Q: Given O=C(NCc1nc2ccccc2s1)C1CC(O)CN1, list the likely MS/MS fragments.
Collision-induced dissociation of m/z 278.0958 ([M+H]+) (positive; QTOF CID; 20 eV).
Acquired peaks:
Mass: 165.0490; 86.0608; 278.0966; 148.0226; 260.0862; 163.0337
relative abundance: 100; 37; 36; 15; 4; 4
CCS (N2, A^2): 159.7
